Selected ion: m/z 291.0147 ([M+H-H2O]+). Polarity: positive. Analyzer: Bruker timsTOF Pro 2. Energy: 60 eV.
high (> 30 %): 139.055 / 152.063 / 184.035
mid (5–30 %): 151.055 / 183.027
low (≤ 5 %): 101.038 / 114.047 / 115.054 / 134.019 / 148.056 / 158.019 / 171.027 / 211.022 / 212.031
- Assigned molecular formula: C14H12O4S2
- Deduced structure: CS(=O)(=O)c1ccc(Sc2ccccc2C(=O)O)cc1
- Proposed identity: 2-[(4-methanesulfonylphenyl)sulfanyl]benzoic acid
